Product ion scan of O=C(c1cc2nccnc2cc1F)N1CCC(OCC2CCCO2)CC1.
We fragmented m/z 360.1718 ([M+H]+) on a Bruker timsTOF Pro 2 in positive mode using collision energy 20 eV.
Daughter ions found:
strong (>30%): 258.104 [C14H13FN3O+]
medium (5-30%): 175.031 [C9H4FN2O+] 360.172 [C19H23FN3O3+]
CCS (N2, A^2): 181.7
